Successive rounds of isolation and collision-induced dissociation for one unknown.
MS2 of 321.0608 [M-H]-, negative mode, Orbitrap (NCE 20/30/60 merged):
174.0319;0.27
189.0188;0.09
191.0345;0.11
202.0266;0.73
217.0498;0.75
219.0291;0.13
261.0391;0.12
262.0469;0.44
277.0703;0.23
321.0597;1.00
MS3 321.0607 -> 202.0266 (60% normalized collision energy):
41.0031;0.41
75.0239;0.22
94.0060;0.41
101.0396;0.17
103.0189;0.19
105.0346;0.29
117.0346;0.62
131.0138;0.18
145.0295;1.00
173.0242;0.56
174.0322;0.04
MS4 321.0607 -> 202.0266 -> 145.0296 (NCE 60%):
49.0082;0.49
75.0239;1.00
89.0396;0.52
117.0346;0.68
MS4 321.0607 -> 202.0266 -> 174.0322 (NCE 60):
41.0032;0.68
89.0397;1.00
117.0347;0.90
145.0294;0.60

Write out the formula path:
C15H13O8- -(C4H7O4)-> C11H6O4- -(C2HO2)-> C9H5O2-
C15H13O8- -(C4H7O4)-> C11H6O4- -(CO)-> C10H6O3-
What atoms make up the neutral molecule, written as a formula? C15H14O8
Give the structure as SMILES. COC(=O)c1c(O)c(O)cc2oc3c(c(=O)c12)COC(C)(O)C3
Compound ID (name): methyl 3,7,8-trihydroxy-3-methyl-10-oxo-1,4-dihydropyrano[4,3-b]chromene-9-carboxylate
